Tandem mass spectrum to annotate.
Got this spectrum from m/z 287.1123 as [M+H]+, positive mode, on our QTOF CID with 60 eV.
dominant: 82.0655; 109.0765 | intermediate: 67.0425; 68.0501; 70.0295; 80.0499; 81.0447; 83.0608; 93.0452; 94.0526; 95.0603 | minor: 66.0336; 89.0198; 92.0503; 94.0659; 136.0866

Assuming [M+H]+, what neutral mass results? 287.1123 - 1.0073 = 286.1050 Da.
Of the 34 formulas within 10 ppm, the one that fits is C12H13F3N4O (+3.1 ppm, RDBE 7).
Assigned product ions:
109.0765 C6H9N2+, loss of C6H5F3N2O
95.0603 C5H7N2+, loss of C7H7F3N2O
94.0526 C5H6N2+, loss of C7H8F3N2O
93.0452 C5H5N2+, loss of C7H9F3N2O
83.0608 C4H7N2+, loss of C8H7F3N2O
81.0447 C4H5N2+, loss of C8H9F3N2O
80.0499 C5H6N+, loss of C7H8F3N3O
Matched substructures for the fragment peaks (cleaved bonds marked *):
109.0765 *C(C)c1cnn(C)c1
83.0608 *c1cnn(C)c1
81.0447 *c1cnn(C)c1
Structure: CC(c1cnn(C)c1)c1nc(C2(C(F)(F)F)CC2)no1 (C12H13F3N4O).
